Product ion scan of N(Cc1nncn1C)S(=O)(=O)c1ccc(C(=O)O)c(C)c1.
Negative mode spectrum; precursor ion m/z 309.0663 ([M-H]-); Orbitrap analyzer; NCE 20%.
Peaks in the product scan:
55.0302 5
155.0176 10
265.0765 100
309.0666 20
